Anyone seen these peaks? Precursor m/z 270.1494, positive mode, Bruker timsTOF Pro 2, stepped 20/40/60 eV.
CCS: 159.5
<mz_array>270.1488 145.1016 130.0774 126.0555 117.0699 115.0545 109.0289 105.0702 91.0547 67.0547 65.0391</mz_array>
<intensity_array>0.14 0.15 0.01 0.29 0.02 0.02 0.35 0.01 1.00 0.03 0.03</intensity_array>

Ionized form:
[M+H]+
Assign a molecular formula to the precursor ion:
C17H20NO2+
What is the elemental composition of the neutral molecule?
C17H19NO2
Detected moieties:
amide; benzene ring; furan
Structure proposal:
Cc1ccoc1C(=O)NCC1(c2ccccc2)CCC1
Identify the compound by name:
3-methyl-N-[(1-phenylcyclobutyl)methyl]furan-2-carboxamide
